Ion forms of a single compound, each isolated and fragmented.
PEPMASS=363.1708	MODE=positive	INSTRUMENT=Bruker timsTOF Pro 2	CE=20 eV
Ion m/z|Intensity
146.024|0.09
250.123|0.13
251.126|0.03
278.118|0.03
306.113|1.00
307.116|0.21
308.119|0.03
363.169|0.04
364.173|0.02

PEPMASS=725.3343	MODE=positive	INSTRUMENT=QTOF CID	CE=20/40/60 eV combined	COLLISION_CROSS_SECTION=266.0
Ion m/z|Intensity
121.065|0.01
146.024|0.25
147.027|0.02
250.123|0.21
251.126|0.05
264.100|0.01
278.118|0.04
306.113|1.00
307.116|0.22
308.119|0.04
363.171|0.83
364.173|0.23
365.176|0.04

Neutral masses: 362.1635 from 363.1708 as [M+H]+, 362.1635 from 725.3343 as [2M+H]+.
FORMULA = C22H22N2O3
FRAGMENTS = from the [M+H]+ precursor, 306.113 C19H16NO3+; 250.123 C17H16NO+; 146.024 C8H4NO2+
SMILES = Cc1ccc2c(CC(=O)Nc3cccc(C(=O)NC4CC4)c3)coc2c1C
